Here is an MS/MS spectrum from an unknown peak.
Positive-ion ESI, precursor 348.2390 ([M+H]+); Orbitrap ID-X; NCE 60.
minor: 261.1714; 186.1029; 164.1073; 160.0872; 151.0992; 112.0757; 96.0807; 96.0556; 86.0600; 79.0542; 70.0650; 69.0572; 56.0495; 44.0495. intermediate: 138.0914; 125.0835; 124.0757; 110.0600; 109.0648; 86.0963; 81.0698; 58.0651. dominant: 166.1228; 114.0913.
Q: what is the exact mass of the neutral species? 347.2321. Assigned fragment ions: 166.1228 C10H16NO+, 125.0835 C7H11NO+, 114.0913 C6H12NO+. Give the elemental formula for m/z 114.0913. C6H12NO+. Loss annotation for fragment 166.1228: C8H14N4O. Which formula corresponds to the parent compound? C18H29N5O2. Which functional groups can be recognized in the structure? amide, tertiary amine, morpholine. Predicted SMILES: CN(CCN1CCOCC1)C(=O)C1CCC(Nc2cnccn2)CC1.
